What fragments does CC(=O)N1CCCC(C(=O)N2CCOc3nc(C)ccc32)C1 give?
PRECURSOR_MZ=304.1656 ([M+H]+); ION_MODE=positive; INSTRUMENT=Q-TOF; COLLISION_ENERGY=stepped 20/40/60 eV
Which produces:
strong, 30-100%	304.1662,151.0873,112.0762,84.0809
medium, 5-30%	154.0868,126.0918,92.0497
weak, 0-5%	133.0763,123.0919,109.0523,106.0657,95.0607,82.0651,81.0576,80.0497,69.0701
